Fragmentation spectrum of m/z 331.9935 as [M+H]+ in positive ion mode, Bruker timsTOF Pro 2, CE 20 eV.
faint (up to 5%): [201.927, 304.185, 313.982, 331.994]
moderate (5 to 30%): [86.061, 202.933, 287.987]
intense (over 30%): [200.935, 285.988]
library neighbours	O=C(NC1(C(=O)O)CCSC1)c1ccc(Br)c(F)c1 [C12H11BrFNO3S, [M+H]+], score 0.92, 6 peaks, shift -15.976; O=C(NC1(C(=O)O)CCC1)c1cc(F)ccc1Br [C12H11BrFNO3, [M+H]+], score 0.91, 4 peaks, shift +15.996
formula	C12H11BrFNO4
smiles	O=C(O)C1COCCN1C(=O)c1cc(F)ccc1Br
